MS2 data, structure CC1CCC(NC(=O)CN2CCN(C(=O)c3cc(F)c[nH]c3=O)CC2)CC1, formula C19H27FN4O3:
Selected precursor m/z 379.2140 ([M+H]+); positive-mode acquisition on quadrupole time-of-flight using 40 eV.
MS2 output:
<peak mz="238.0993" i="999"/>
<peak mz="183.0569" i="751"/>
<peak mz="99.0924" i="338"/>
<peak mz="140.0147" i="258"/>
<peak mz="209.0726" i="90"/>
<peak mz="195.0569" i="47"/>
<peak mz="98.0845" i="40"/>
<peak mz="139.0305" i="37"/>
<peak mz="240.2079" i="34"/>
